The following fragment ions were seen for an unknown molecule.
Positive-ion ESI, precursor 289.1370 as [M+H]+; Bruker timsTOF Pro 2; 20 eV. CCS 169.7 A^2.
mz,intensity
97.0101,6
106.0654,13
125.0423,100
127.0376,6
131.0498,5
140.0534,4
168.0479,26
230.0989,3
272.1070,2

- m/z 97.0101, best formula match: C5H5S+
- What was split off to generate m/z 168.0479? C8H11N
- What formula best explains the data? C16H20N2OS
- What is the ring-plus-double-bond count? 8
- What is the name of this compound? 3-amino-3-phenyl-N-[1-(thiophen-2-yl)propan-2-yl]propanamide
- Proposed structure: c1csc(CC(C)NC(=O)CC(N)c2ccccc2)c1
